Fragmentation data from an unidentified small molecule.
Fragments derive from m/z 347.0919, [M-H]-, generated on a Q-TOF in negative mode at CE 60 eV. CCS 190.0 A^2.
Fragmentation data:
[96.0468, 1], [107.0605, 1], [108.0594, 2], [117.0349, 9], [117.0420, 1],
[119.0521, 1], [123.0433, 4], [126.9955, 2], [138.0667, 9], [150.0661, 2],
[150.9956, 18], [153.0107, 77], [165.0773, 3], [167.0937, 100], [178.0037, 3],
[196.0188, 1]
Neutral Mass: 348.0989
Formula: C16H17ClN4O3
Rdbe: 10
Groups: amide; benzene ring; piperidine; aryl chloride
Name: 5-[1-(5-chloro-2,3-dihydro-1-benzofuran-2-carbonyl)piperidin-4-yl]-2,3-dihydro-1H-1,2,4-triazol-3-one
Smiles: c1c(Cl)ccc2c1CC(C(=O)N1CCC(c3nc(=O)[nH][nH]3)CC1)O2
